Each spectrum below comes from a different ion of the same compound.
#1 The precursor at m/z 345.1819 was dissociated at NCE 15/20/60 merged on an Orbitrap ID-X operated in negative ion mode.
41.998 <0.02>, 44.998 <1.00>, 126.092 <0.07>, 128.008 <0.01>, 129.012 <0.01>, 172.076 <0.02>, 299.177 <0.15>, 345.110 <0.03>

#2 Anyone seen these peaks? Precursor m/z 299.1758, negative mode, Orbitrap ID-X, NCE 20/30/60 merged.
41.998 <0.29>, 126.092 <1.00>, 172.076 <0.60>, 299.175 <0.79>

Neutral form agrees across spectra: 300.1837 from 345.1819 as [M+HCOO]-, 300.1831 from 299.1758 as [M-H]-.
Identify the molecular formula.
C18H24N2O2
What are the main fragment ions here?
from the [M-H]- precursor, 172.076 C11H10NO-; 126.092 C7H12NO-; 41.998 CNO-
Connectivity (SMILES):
Cc1ccc(N2CC(NC(=O)C3CCCCC3)CC2=O)cc1
